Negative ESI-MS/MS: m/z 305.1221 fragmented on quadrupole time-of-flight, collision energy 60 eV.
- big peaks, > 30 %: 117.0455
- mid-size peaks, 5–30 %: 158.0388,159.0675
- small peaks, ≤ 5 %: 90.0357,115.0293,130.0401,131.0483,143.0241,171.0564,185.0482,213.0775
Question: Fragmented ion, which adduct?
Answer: [M-H]-
Question: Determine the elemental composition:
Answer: C15H16F2N4O
Question: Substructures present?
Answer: amide; benzene ring
Question: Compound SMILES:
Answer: C1CC(C(=O)Nc2ccc(-n3cncn3)cc2)CCC1(F)F
